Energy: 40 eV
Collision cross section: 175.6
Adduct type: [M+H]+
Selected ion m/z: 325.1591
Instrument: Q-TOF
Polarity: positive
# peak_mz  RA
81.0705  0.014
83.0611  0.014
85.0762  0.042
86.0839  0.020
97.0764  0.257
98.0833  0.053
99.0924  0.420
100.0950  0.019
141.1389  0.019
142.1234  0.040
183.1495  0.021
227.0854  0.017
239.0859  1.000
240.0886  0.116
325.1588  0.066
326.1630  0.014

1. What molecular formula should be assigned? C16H24N2O3S
2. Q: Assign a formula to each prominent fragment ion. 239.0859 C11H15N2O2S+, 142.1234 C8H16NO+, 99.0924 C5H11N2+, 97.0764 C5H9N2+, 85.0762 C4H9N2+
3. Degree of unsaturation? 6
4. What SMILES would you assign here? O=S(=O)(c1ccccc1)N1CCN(CCC2CCCO2)CC1
